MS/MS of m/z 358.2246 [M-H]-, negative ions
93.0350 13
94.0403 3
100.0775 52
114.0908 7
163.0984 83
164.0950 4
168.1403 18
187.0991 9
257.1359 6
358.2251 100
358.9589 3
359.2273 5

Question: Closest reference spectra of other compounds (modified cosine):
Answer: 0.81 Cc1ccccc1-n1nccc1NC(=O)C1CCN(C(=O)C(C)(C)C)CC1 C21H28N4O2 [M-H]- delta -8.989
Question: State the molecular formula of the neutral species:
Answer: C19H29N5O2
Question: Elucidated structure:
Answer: CC(C)(C)C(=O)N1CCC(C(=O)Nc2cncnc2N2CCCC2)CC1
Question: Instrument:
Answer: Bruker timsTOF Pro 2
Question: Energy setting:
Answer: 40 eV
Question: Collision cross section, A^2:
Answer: 207.4
